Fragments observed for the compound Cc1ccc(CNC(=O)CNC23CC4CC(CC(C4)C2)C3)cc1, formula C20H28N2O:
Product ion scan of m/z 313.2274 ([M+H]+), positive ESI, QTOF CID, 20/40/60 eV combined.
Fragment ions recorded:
**dominant, 30-100%** 135.1176	313.2280
**intermediate, 5-30%** 79.0547	93.0706	107.0859
**minor, 0-5%** 77.0393	91.0546
CCS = 185.0
